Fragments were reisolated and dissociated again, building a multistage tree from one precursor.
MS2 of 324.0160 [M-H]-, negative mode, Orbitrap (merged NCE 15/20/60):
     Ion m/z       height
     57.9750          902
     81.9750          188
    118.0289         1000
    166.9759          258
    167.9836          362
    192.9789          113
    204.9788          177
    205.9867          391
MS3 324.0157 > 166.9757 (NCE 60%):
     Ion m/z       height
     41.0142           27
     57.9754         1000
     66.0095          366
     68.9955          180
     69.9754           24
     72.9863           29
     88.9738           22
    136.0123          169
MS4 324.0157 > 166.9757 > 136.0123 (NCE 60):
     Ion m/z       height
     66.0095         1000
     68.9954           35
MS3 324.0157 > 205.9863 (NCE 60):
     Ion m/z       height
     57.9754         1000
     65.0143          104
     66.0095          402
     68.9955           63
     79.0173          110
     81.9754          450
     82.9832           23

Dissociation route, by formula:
C12H5F3N5OS- -(C7H4NO)-> C5HF3N4S-
1. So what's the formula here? C12H6F3N5OS
2. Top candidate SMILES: FC(F)(F)c1nnc2sc(Cc3noc4ccccc34)nn12
